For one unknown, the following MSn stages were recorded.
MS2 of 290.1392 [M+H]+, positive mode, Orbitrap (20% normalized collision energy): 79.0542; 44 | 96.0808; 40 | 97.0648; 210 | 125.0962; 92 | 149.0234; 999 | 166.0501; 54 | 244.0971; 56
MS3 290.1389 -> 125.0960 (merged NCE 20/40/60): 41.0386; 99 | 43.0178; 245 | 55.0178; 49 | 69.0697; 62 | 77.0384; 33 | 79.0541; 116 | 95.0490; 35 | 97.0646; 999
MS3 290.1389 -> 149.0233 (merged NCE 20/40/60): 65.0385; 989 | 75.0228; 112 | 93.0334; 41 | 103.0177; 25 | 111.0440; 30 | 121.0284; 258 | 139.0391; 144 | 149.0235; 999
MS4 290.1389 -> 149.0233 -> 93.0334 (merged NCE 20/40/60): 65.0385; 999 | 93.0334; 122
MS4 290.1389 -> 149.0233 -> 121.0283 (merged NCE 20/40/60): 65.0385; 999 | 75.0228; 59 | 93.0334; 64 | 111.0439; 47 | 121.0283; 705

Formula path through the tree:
C16H20NO4+ -(C8H7NO3)-> C8H13O+
C16H20NO4+ -(C8H15NO)-> C8H5O3+ -(C2O2)-> C6H5O+
C16H20NO4+ -(C8H15NO)-> C8H5O3+ -(CO)-> C7H5O2+
Composition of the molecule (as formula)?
C16H19NO4
What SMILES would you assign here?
CCOC1CC2(C1)CC2NC(=O)c1cccc(C(=O)O)c1
